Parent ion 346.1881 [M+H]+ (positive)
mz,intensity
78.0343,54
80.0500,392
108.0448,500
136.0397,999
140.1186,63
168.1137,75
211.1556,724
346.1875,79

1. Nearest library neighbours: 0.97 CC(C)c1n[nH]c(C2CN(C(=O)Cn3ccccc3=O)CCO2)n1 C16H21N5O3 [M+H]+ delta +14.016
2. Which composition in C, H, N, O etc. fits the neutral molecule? C17H23N5O3
3. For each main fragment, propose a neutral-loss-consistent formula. 211.1556 C10H19N4O+, 168.1137 C8H14N3O+, 136.0397 C7H6NO2+, 108.0448 C6H6NO+, 80.0500 C5H6N+
4. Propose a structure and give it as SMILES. CC(C)(C)c1n[nH]c(C2CN(C(=O)Cn3ccccc3=O)CCO2)n1
5. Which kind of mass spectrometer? Bruker timsTOF Pro 2
6. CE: 20/40/60 eV combined
7. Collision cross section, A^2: 176.1
